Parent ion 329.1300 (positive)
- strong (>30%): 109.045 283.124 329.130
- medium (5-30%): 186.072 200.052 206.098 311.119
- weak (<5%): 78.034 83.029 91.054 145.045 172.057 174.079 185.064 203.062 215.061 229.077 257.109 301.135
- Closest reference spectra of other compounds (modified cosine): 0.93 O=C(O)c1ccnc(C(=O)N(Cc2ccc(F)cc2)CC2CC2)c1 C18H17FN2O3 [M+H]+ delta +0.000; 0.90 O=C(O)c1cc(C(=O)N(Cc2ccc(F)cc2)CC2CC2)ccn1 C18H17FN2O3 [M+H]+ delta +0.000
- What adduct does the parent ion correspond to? [M+H]+
- Formula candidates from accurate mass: C18H17FN2O3 (+1.2 ppm), C13H26ClFN2S2 (+5.3 ppm), C18H20N2O2S (-5.6 ppm), C11H22FN2O6P (+8.4 ppm); 59 CHNOPSFCl formulas within 10 ppm
- Molecular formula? C18H17FN2O3
- Can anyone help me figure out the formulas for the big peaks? 311.119 C18H16FN2O2+; 283.124 C17H16FN2O+; 109.045 C7H6F+
- Enter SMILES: O=C(O)c1cc(C(=O)N(Cc2ccccc2F)CC2CC2)ccn1
- Which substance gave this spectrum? 4-[(cyclopropylmethyl)[(2-fluorophenyl)methyl]carbamoyl]pyridine-2-carboxylic acid
- Which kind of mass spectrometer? Bruker timsTOF Pro 2
- Collision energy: 20/40/60 eV combined
- Collision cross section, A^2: 176.5
